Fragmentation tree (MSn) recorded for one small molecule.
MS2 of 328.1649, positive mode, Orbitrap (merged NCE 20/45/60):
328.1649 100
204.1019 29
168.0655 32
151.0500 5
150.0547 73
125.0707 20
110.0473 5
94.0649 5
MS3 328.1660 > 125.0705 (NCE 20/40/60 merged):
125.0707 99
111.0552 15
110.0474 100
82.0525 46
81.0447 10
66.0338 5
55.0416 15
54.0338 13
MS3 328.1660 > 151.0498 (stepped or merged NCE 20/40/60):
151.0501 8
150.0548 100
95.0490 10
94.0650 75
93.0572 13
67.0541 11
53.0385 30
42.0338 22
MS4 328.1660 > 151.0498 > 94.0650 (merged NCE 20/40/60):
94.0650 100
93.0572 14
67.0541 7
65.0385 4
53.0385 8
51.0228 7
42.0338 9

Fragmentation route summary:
C18H22N3O3+ -(C12H13NO2)-> C6H9N2O+
C18H22N3O3+ -(C11H15NO)-> C7H7N2O2+
Question: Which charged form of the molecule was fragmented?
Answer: [M+H]+
Question: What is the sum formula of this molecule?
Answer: C18H21N3O3
Question: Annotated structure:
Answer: COc1ccc(NC(=O)c2c(C)cc(C)n(CC3CC3)c2=O)cn1
